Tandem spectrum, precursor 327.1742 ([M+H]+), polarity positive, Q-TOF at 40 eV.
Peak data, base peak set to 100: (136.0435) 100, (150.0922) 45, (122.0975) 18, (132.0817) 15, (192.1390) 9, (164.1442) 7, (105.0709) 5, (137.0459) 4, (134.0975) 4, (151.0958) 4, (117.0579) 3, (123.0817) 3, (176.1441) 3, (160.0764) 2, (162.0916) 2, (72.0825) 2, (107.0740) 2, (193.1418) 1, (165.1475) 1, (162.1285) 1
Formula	C16H26N2O3S
Name	N-(2,5-dimethylphenyl)-2-(N-methylethanesulfonamido)-N-(propan-2-yl)acetamide
Smiles	CCS(=O)(=O)N(C)CC(=O)N(c1cc(C)ccc1C)C(C)C
